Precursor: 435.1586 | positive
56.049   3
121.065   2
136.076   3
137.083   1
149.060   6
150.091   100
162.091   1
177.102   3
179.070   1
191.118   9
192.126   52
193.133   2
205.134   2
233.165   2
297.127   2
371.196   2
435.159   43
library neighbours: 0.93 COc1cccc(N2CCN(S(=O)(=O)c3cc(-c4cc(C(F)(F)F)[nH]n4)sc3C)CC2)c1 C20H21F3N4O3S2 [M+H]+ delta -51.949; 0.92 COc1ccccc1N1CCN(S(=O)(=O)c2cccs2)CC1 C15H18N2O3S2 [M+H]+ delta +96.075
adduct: [M+H]+
formula: C21H26N2O6S
fragments: 192.126 C11H16N2O+, 191.118 C11H15N2O+, 150.091 C9H12NO+
smiles: COc1cccc(N2CCN(S(=O)(=O)CCCOc3ccc4c(c3)OCO4)CC2)c1
instrument: Orbitrap ID-X
collision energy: merged NCE 20/30/60
